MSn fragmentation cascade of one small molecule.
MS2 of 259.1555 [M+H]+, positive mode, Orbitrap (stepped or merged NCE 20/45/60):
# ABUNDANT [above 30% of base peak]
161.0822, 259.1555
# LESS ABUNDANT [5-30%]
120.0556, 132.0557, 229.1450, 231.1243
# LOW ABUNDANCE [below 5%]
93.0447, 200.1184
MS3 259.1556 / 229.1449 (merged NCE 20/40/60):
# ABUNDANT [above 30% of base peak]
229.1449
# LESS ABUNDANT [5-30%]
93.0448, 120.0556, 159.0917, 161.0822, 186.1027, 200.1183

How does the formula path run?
C14H19N4O+, minus CH2O gives C13H17N4+
Formula: C14H18N4O
Smiles: Cc1nc(N2CCC3(CCO3)CC2)c2cc[nH]c2n1
